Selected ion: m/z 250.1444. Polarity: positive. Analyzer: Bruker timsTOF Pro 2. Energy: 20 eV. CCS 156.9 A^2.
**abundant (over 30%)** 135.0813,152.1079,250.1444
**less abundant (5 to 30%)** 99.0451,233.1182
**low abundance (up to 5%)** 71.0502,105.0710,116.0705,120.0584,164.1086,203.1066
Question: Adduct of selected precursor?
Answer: [M+H]+
Question: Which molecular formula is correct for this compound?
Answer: C14H19NO3
Question: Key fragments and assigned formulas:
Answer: 152.1079 C9H14NO+, 135.0813 C9H11O+, 99.0451 C5H7O2+
Question: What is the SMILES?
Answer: COc1cccc(CCNC(=O)C2CCOC2)c1
Question: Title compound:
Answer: N-[2-(3-methoxyphenyl)ethyl]oxolane-3-carboxamide
